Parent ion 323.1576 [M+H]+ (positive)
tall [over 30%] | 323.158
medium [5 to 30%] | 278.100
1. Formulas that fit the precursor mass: C20H22N2S (-0.1 ppm), C12H26N4O2S2 (+1.9 ppm), C17H23FN2OS (-3.7 ppm); 21 CHNOPSFCl formulas within 5 ppm
2. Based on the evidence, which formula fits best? C20H22N2S
3. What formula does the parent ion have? C20H23N2S+
4. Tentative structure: C1(C#N)c2ccccc2Sc2ccccc2C1CCCN(C)C
5. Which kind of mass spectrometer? Orbitrap ID-X
6. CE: NCE 20
